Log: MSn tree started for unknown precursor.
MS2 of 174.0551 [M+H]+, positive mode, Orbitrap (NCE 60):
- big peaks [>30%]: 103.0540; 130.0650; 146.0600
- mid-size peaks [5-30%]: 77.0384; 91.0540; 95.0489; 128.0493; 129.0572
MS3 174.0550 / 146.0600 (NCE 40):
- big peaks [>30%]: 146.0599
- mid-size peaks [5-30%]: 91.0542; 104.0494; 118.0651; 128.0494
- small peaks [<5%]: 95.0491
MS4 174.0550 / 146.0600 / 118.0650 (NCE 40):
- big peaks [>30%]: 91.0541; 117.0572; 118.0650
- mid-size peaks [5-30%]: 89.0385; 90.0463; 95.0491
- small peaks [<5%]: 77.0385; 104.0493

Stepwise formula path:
C10H8NO2+, minus CO gives C9H8NO+, minus CO gives C8H8N+
Q: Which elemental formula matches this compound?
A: C10H7NO2
Q: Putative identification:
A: Quinoline-4-carboxylic acid
Q: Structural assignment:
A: O=C(O)c1ccnc2ccccc12
